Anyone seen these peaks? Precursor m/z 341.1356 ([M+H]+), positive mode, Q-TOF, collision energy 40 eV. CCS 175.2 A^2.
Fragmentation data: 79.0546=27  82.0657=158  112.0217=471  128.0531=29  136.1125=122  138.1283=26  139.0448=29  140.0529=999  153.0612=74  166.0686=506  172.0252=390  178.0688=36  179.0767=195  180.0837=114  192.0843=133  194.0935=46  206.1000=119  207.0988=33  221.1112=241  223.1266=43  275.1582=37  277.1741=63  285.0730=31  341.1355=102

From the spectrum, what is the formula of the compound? C16H24N2O2S2
Assigned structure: C=C(C)CS(=O)(=O)N1CCC(c2nc3c(s2)CCCC3)CC1
Which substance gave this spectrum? 2-[1-(2-methylprop-2-ene-1-sulfonyl)piperidin-4-yl]-4,5,6,7-tetrahydro-1,3-benzothiazole
